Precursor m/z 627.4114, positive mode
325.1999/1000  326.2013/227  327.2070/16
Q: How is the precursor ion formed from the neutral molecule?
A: [2M+Na]+
Q: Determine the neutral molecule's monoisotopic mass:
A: 302.2107
Q: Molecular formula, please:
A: C17H26N4O
Q: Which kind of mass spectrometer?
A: Bruker timsTOF Pro 2
Q: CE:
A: 20/40/60 eV combined
Q: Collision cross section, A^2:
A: 251.4
